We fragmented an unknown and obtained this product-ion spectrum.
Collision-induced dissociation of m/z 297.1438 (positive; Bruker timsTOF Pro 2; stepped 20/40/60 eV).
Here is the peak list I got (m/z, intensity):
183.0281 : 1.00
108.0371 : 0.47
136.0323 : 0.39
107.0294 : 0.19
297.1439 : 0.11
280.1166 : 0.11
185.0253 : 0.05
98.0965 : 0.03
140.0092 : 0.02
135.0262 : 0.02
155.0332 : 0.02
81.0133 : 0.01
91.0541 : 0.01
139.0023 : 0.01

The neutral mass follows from [M+H]+ as 297.1438 - 1.0073 = 296.1365 Da.
At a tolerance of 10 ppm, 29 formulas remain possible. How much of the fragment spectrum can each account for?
C9H21ClN6O3 +0.5 ppm, 68%
C15H21FN2OS +2.2 ppm, 98%
C10H16F4N6 -2.5 ppm, 71%
C10H16N8O3 +6.7 ppm, 69%
C8H18F2N8S +7.4 ppm, 72%
Best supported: C15H21FN2OS, mass error +2.2 ppm, RDBE 6.
Fragment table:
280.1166 C15H19FNOS+, loss of ammonia (H3N)
183.0281 C9H8FOS+, loss of C6H14N2
136.0323 C8H5FO+, loss of C7H17N2S
108.0371 C7H5F+, loss of C8H17N2OS
107.0294 C7H4F+, loss of C8H18N2OS
Match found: C15H21FN2OS / CSCc1cc(C(=O)N2CCC(N)CC2C)ccc1F
